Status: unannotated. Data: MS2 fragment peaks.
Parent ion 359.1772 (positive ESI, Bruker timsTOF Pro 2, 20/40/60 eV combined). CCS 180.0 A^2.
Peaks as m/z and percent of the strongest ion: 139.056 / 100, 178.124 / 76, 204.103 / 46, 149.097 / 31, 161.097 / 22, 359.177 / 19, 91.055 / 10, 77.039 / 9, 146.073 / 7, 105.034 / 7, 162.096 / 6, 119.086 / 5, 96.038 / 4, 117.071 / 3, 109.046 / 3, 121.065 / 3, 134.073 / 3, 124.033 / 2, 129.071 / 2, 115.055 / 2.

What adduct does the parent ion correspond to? [M+H]+. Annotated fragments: 139.056 C8H8FO+, 96.038 C6H5F+, 77.039 C6H5+. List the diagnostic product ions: 121.065 = methoxybenzyl, 109.046 = fluorobenzyl, 77.039 = phenyl. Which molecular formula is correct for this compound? C20H23FN2O3. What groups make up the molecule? methoxy, urea, benzene ring, aryl fluoride. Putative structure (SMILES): COc1ccc2c(c1)CCN(C(=O)NCc1ccc(OC)c(F)c1)CC2.
